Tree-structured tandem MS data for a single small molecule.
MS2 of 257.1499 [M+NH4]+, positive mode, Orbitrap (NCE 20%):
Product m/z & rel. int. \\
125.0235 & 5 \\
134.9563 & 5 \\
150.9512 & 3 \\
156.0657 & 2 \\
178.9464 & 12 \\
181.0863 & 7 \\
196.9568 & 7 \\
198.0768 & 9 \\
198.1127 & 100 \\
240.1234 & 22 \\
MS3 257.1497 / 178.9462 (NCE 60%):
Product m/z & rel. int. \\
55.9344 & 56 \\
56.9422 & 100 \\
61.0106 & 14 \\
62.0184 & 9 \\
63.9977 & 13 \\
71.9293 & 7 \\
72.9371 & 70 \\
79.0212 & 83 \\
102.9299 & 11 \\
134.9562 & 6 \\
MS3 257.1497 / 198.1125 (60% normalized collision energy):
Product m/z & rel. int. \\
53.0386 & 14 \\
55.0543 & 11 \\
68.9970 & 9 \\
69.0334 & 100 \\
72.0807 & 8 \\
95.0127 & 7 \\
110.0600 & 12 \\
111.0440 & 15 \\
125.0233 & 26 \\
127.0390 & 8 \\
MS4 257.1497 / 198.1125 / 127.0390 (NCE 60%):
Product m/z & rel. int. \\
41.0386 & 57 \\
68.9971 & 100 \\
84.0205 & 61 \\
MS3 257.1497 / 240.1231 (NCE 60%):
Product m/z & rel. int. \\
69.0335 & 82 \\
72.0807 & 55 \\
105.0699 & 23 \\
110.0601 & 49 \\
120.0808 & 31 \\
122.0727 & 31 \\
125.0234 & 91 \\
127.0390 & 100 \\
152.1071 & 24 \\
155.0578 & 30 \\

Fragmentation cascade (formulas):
C12H21N2O4+, minus C2H5NO gives C10H16NO3+, minus C4H9N gives C6H7O3+
C12H21N2O4+, minus H3N gives C12H18NO4+
FORMULA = C12H17NO4
SMILES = C(C)(=O)NC(c1cc(OC)cc(=O)o1)C(C)C
NAME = Campyrone C
